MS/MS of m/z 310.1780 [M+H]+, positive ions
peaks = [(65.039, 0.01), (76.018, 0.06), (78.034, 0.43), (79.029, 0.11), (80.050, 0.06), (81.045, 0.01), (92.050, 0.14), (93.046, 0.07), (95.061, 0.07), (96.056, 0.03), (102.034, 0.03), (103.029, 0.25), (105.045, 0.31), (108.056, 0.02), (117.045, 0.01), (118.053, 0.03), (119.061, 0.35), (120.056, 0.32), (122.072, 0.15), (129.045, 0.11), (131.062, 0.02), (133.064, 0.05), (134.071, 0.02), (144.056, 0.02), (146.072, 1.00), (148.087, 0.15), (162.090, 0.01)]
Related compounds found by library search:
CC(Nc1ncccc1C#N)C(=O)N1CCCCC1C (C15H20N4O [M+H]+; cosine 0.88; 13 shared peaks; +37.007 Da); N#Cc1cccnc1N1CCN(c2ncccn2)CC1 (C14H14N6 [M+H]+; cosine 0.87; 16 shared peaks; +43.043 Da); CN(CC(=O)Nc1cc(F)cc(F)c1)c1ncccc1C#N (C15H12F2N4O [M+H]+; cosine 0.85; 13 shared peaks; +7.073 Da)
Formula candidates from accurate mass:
C16H19N7 (+1.7 ppm), C13H20FN7O (-2.0 ppm), C15H23N3O4 (+6.0 ppm); 22 CHNOPSFCl formulas within 10 ppm
Which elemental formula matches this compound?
C16H19N7
Structure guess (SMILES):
N#Cc1cccnc1NCCN1CCN(c2ncccn2)CC1
MS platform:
Bruker timsTOF Pro 2
CE:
60 eV
Collision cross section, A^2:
176.2
